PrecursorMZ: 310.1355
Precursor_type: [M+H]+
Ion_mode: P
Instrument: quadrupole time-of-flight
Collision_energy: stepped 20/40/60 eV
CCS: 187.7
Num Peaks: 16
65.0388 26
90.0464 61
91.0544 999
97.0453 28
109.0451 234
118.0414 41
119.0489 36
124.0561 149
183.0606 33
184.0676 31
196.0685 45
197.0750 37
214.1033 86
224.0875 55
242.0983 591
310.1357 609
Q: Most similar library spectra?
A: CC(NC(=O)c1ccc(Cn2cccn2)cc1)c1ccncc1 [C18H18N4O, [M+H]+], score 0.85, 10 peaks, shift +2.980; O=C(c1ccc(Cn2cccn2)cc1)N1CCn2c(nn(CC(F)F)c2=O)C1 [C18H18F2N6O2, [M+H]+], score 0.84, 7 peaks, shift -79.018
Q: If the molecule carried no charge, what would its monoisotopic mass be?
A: 309.1277
Q: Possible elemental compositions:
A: C18H16FN3O (+1.6 ppm), C8H14F3N9O (+2.9 ppm), C8H17F2N9S (-4.4 ppm); 33 CHNOPSFCl formulas within 10 ppm
Q: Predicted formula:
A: C18H16FN3O
Q: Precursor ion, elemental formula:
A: C18H17FN3O+
Q: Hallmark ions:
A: 109.0451 = fluorobenzyl, 91.0544 = benzyl/tropylium
Q: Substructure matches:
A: amide, benzene ring, imidazole, aryl fluoride
Q: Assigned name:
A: N-[(4-fluorophenyl)methyl]-4-[(1H-imidazol-1-yl)methyl]benzamide
Q: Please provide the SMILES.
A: O=C(NCc1ccc(F)cc1)c1ccc(Cn2ccnc2)cc1
